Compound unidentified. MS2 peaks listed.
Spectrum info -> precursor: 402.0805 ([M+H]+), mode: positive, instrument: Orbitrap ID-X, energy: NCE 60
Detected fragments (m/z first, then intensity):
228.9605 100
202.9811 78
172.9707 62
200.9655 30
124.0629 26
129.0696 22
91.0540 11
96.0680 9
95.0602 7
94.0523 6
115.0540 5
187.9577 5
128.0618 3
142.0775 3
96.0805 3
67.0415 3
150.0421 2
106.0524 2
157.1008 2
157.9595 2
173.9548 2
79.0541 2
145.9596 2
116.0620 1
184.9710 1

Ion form [M+H]+; neutral M computed as 402.0805 - 1.0073 = 401.0732.
Allowing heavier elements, C19H20BrN3O2 fits at -1.7 ppm (RDBE 11).
The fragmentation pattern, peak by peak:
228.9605 C7H6BrN2O2+, loss of C12H15N
202.9811 C6H8BrN2O+, loss of C13H13NO
200.9655 C6H6BrN2O+, loss of C13H15NO
172.9707 C5H6BrN2+, loss of C14H15NO2
129.0696 C10H9+, loss of C9H12BrN3O2
124.0629 C6H8N2O+, loss of C13H13BrNO
91.0540 C7H7+, loss of C12H14BrN3O2; benzyl/tropylium
Structural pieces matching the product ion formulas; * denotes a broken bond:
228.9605 *C(=O)Nc1cc(Br)cn(C)c1=O
202.9811 *Nc1cc(Br)cn(C)c1=O
200.9655 *Nc1cc(Br)cn(C)c1=O
124.0629 *Nc1cc(*)cn(C)c1=O
Structure: Cn1cc(Br)cc(NC(=O)N2CC3(CCC3)C2c2ccccc2)c1=O (C19H20BrN3O2).
